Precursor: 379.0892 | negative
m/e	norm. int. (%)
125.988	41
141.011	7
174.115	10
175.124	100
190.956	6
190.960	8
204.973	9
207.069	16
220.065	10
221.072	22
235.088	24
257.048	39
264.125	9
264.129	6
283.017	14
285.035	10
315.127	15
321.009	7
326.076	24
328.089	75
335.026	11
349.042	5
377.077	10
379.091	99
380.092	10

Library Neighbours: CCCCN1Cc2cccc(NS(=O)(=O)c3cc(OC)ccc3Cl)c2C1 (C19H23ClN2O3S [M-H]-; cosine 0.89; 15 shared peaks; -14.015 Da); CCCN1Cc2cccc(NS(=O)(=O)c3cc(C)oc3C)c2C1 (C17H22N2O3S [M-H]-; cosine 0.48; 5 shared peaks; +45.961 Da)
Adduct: [M-H]-
Formula: C18H21ClN2O3S
Smiles: CCCN1Cc2cccc(NS(=O)(=O)c3cc(OC)ccc3Cl)c2C1
Instrument: Bruker timsTOF Pro 2
Collision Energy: 40 eV
Ccs: 188.1
